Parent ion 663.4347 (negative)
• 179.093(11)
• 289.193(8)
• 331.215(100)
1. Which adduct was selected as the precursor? [2M-H]-
2. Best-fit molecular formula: C18H28N4O2
3. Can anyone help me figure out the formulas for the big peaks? 331.215 C18H27N4O2-, 179.093 C8H11N4O-
4. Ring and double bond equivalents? 7
5. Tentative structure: Oc1cc(C2CCN(C(=O)C3CC(C)CC(C)(C)C3)C2)nc(N)n1
6. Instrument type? Bruker timsTOF Pro 2
7. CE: 60 eV
8. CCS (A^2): 294.1
